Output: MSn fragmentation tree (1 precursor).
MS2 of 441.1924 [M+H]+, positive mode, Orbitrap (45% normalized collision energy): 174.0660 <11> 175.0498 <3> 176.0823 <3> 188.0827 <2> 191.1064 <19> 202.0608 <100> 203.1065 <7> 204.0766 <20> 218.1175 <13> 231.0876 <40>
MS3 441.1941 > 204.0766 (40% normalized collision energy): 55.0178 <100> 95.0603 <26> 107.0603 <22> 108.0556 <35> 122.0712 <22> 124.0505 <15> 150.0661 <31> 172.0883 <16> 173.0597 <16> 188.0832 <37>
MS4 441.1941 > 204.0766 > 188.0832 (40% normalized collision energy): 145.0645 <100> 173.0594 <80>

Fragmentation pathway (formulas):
C23H26FN4O4+ -(C13H16FNO2)-> C10H10N3O2+ -(O)-> C10H10N3O+
1. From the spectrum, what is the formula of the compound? C23H25FN4O4
2. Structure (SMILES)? COc1cc(OC)cc(C2(F)CCN(C(=O)c3ccc(=O)n(-c4cnn(C)c4)c3)CC2)c1
